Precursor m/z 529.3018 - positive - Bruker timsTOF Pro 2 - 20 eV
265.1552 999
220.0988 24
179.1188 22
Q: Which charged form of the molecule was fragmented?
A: [2M+H]+
Q: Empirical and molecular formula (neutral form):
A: C14H20N2O3
Q: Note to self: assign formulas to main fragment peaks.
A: 265.1552 C14H21N2O3+
Q: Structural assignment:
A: COCCC(=O)Nc1ccc(C)c(C(=O)N(C)C)c1
Q: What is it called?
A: 5-(3-methoxypropanamido)-N,N,2-trimethylbenzamide
